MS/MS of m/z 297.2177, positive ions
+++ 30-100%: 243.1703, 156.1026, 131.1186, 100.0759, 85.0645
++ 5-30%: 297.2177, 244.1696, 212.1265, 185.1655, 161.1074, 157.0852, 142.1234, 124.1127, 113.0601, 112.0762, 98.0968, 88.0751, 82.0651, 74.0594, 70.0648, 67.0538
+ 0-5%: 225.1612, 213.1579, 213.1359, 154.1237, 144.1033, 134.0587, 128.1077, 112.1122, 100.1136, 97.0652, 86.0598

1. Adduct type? [M+H]+
2. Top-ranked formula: C16H28N2O3
3. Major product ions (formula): 243.1703 C12H23N2O3+; 156.1026 C8H14NO2+; 131.1186 C6H15N2O+; 124.1127 C8H14N+; 113.0601 C6H9O2+; 100.0759 C5H10NO+; 98.0968 C6H12N+; 85.0645 C5H9O+
4. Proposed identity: (cyclopropylmethyl)(methyl){[4-(oxane-3-carbonyl)morpholin-2-yl]methyl}amine
5. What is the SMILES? CN(CC1CC1)CC1CN(C(=O)C2CCCOC2)CCO1
6. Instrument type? Bruker timsTOF Pro 2
7. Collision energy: 40 eV
8. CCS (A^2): 167.4
